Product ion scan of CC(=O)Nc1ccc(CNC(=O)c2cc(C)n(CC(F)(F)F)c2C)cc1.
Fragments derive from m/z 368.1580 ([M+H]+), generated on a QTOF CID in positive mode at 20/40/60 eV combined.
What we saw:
<pre>
106.066(1.00)
148.076(0.42)
204.064(0.39)
178.084(0.07)
368.159(0.05)
221.091(0.03)
77.039(0.02)
233.090(0.02)
</pre>
